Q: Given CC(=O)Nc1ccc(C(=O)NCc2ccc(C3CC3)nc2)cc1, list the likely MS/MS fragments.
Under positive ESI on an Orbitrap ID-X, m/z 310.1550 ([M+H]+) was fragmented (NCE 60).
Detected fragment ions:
#1 92.049=0.04
#2 105.070=0.02
#3 117.057=0.06
#4 120.044=1.00
#5 121.028=0.20
#6 131.073=0.07
#7 132.081=0.30
#8 133.089=0.03
#9 149.107=0.05
#10 162.055=0.21
